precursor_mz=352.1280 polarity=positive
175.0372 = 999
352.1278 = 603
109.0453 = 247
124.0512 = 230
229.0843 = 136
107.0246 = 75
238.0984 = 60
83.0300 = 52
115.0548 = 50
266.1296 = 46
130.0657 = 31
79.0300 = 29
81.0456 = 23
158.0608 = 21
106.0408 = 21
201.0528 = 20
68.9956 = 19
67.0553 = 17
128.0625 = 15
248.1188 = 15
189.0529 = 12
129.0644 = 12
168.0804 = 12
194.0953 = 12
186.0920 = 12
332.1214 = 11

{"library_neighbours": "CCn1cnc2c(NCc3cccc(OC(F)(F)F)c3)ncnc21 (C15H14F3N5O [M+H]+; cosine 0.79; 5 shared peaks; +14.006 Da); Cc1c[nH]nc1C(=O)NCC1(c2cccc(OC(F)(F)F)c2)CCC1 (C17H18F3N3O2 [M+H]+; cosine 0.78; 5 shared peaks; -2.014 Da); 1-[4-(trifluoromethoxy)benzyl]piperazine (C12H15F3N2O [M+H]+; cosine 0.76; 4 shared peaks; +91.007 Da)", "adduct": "[M+H]+", "neutral_mass": "351.1195", "candidate_formulas": "C13H22ClN3O6 (+2.9 ppm), C17H16F3N3O2 (+3.6 ppm), C16H18FN3O5 (-6.6 ppm), C9H24Cl2FN7S (+9.2 ppm); 77 CHNOPSFCl formulas within 10 ppm", "formula": "C17H16F3N3O2", "fragments": "229.0843 C12H12F3O+, 175.0372 C8H6F3O+, 107.0246 C5H3N2O+", "smiles": "O=C(NCC1(c2cccc(OC(F)(F)F)c2)CCC1)c1cccnn1", "name": "N-({1-[3-(trifluoromethoxy)phenyl]cyclobutyl}methyl)pyridazine-3-carboxamide", "instrument": "Bruker timsTOF Pro 2", "collision_energy": "20/40/60 eV combined", "ccs": "175.2"}
